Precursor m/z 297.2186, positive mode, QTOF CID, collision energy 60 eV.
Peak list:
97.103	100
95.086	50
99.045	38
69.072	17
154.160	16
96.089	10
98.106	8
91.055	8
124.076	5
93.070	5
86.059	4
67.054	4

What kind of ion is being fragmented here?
[M+H]+
Molecule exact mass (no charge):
296.2100
Formula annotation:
C16H28N2O3
What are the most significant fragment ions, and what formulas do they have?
99.045 C5H7O2+; 97.103 C7H13+; 95.086 C7H11+
What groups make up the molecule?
urea
Enter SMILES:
O=C(NCC1COCCO1)N(CC1CCCCC1)C1CC1
